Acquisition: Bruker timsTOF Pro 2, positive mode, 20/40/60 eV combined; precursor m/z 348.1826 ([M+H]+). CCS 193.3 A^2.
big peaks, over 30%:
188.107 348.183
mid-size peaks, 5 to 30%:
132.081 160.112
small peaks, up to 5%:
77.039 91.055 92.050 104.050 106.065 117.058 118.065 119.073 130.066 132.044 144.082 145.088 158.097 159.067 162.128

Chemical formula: C20H21N5O. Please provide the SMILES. O=C(Nc1ccc(-c2nnc[nH]2)cc1)c1ccc(N2CCCCC2)cc1. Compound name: 4-(piperidin-1-yl)-N-[4-(4H-1,2,4-triazol-3-yl)phenyl]benzamide.
